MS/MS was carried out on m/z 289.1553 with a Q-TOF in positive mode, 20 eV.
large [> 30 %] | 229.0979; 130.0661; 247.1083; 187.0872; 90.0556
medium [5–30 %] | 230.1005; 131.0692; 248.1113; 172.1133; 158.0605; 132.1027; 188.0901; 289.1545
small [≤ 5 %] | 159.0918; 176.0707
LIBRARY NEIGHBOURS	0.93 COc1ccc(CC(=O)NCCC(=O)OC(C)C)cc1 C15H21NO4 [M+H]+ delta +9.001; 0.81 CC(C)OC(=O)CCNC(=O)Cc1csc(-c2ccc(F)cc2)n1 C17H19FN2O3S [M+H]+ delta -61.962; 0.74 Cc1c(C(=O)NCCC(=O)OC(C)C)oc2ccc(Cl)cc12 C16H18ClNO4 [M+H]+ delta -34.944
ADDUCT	[M+H]+
CANDIDATE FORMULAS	C9H20N8OS (-0.2 ppm), C11H23F3N2OS (-1.0 ppm), C16H20N2O3 (+2.2 ppm), C10H21N6O2P (+5.8 ppm); 20 CHNOPSFCl formulas within 10 ppm
FORMULA	C16H20N2O3
FRAGMENTS	247.1083 C13H15N2O3+; 229.0979 C13H13N2O2+; 187.0872 C11H11N2O+; 130.0661 C9H8N+; 90.0556 C3H8NO2+
DIAGNOSTIC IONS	130.0661 = indolylmethyl (quinolinium)
SMILES	CC(C)OC(=O)CCNC(=O)Cc1c[nH]c2ccccc12
